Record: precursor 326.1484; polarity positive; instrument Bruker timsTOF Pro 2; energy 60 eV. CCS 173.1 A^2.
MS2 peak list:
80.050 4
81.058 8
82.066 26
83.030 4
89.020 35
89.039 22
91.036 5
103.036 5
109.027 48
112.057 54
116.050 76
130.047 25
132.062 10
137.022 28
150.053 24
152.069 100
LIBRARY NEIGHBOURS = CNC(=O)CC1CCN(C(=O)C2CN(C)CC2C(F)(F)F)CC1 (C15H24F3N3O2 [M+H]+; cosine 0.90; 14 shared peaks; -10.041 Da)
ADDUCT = [M+H]+
NEUTRAL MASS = 325.1402
FORMULA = C16H18F3N3O
RDBE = 8
NAME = (3S,4S)-N-[(3-cyanophenyl)methyl]-N,1-dimethyl-4-(trifluoromethyl)pyrrolidine-3-carboxamide
SMILES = CN1CC(C(=O)N(C)Cc2cccc(C#N)c2)C(C(F)(F)F)C1
